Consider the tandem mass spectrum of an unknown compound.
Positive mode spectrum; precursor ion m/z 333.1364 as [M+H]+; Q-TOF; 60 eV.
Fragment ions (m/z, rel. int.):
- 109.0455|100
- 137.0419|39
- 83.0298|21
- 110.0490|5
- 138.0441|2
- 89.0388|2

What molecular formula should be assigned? C16H17FN4O3
Connectivity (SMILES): Cc1ccc(C(=O)N2CC3COCC3(c3nnc(N)o3)C2)cc1F
What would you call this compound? 5-[(3aS,6aS)-5-(3-fluoro-4-methylbenzoyl)-hexahydro-1H-furo[3,4-c]pyrrol-3a-yl]-1,3,4-oxadiazol-2-amine
